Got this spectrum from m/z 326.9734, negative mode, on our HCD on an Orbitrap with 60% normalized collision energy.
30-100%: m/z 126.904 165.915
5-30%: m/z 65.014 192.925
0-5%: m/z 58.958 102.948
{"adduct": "[M-H]-", "neutral_mass": "327.9821", "formula": "C10H9IN4O", "precursor_ion": "C10H8IN4O-", "fragments": "192.925 C3H2IN2-; 126.904 I-; 65.014 C3HN2-", "groups": "amide; pyridine; pyrazole", "smiles": "[nH]1ncc(I)c1C(=O)NCc1ccccn1"}
